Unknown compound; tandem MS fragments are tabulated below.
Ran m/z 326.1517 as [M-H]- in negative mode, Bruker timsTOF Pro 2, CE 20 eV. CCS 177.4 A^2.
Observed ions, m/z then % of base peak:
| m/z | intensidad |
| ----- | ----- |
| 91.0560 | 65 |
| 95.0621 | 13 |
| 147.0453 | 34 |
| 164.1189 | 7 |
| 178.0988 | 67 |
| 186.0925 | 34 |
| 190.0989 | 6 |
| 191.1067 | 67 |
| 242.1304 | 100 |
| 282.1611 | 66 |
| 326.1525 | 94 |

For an [M-H]- ion, the uncharged species has mass 326.1517 + 1.0073 = 327.1590 Da.
Filtering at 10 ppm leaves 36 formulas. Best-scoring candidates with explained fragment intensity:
C18H21N3O3 +2.1 ppm, 100%
C16H26NO4P -3.0 ppm, 100%
C17H26ClNO3 -3.5 ppm, 90%
C12H22N7O2P +5.2 ppm, 100%
C11H18FN9O2 +6.8 ppm, 100%
Parsimony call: C18H21N3O3 (+2.1 ppm, RDBE 10) beats C16H26NO4P, which covers the fragments equally but needs more heteroatom kinds.
Proposed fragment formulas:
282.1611 C17H20N3O-, loss of carbon dioxide (CO2)
242.1304 C14H16N3O-, loss of C4H4O2
186.0925 C12H12NO-, loss of C6H8N2O2
178.0988 C9H12N3O-, loss of C9H8O2
147.0453 C9H7O2-, loss of C9H13N3O
95.0621 C5H7N2-, loss of C13H13NO3
91.0560 C7H7-, loss of C11H13N3O3
Annotation: n1(C)nc(C)cc1C(=O)N(C1CC1)C(Cc1ccccc1)C(=O)O, C18H21N3O3
